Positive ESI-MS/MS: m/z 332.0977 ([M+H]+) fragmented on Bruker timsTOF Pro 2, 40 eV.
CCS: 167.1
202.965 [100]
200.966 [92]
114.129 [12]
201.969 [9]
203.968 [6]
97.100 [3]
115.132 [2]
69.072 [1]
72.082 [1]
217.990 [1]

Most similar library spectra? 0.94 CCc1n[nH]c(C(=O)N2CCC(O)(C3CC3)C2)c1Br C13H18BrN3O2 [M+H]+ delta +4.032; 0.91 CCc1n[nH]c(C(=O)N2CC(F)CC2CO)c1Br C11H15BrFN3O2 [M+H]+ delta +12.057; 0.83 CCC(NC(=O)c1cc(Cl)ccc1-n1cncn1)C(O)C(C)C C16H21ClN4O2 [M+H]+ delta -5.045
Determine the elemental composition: C13H22BrN3O2
Unsaturation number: 4
List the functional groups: amide; alcohol; pyrazole; aryl bromide
Which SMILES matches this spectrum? CCc1n[nH]c(C(=O)NC(C(C)C)C(C)(C)O)c1Br
Best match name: 4-bromo-3-ethyl-N-[(3S)-2-hydroxy-2,4-dimethylpentan-3-yl]-1H-pyrazole-5-carboxamide
